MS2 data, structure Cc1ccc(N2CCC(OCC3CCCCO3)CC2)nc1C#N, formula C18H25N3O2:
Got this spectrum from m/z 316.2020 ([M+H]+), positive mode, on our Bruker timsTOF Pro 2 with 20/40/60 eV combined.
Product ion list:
MINOR, up to 5% | 90.034 [C6H4N+] / 119.061 [C7H7N2+] / 158.072 [C9H8N3+]
MODERATE, 5 to 30% | 117.045 [C7H5N2+] / 172.088 [C10H10N3+] / 316.203 [C18H26N3O2+]
MAJOR, over 30% | 146.072 [C8H8N3+] / 200.120 [C12H14N3+]
